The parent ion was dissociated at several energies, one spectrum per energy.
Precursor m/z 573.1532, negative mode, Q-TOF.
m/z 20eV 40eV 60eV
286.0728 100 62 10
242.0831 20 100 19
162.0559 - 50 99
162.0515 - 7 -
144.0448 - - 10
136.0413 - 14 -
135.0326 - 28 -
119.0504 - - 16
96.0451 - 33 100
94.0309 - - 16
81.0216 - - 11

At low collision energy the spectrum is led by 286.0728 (C15H12NO5-); at high energy, 96.0451 (C5H6NO-) takes over.
- Which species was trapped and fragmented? [2M-H]-
- Formula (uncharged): C15H13NO5
- Output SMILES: o1c(CNC(=O)C2Cc3ccccc3O2)ccc1C(=O)O
